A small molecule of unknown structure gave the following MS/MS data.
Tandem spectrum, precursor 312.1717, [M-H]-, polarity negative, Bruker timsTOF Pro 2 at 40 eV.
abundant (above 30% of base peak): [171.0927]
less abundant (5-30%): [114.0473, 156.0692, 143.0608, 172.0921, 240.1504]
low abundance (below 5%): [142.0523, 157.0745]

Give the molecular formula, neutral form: C18H23N3O2. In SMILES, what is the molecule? CCn1cc(CN2CCCC2CC(=O)O)c(-c2ccccc2)n1.
